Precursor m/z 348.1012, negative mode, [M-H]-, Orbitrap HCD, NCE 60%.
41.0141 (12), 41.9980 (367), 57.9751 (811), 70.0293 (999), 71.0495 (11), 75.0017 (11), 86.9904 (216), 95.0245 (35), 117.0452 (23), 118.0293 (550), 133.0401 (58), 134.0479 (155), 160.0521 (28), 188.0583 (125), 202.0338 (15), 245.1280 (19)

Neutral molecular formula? C16H19N3O4S
Annotate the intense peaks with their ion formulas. 188.0583 C10H8N2O2-, 134.0479 C7H6N2O-, 133.0401 C7H5N2O-, 118.0293 C7H4NO-, 95.0245 C4H3N2O-, 86.9904 C3H3OS-, 57.9751 CNS-, 41.9980 CNO-
What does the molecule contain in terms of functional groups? carboxylic acid; thioether; benzene ring
Proposed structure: CCCCOc1ccc(C=NNC2=NC(=O)C(CC(=O)O)S2)cc1
